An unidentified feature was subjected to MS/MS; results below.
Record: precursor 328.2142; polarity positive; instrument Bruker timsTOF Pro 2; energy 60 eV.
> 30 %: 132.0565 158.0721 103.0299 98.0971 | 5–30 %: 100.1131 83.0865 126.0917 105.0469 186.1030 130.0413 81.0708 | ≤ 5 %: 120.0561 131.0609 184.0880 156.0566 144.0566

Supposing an [M+H]+ ion, M works out to 328.2142 - 1.0073 = 327.2069 Da.
10 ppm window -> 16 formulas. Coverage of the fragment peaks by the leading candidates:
C15H26FN5O2 -0.4 ppm, 32%
C16H30N3O2P -2.0 ppm, 32%
C18H25N5O +3.1 ppm, 100%
C10H29N7O3S +5.1 ppm, 41%
Top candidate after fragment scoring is C18H25N5O at +3.1 ppm with RDBE 9.
Annotated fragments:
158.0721 C9H8N3+, loss of C9H18N2O
132.0565 C7H6N3+, loss of C11H20N2O
103.0299 C6H3N2+, loss of C12H23N3O
100.1131 C6H14N+, loss of C12H12N4O
98.0971 C6H12N+, loss of C12H14N4O
Candidate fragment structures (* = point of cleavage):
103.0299 *c1ccc(C#N)cn1
100.1131 *N1CCCCCC1
98.0971 *N1CCCCCC1
Final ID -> N#Cc1ccc(N2CCC(NC(=O)N3CCCCCC3)CC2)nc1 | C18H25N5O
